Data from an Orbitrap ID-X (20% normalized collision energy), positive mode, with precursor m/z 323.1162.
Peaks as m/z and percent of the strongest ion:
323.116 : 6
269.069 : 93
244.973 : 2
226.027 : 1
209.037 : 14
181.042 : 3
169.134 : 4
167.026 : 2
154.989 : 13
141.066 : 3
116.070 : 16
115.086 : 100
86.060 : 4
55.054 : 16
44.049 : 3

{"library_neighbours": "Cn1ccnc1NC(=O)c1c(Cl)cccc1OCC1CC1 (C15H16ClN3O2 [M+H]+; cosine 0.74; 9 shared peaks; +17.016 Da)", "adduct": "[M+H]+", "neutral_mass": "322.1084", "formula": "C16H19ClN2O3", "smiles": "O=C(c1c(Cl)cccc1OCC1CC1)N1CC(C(=O)NC)C1"}
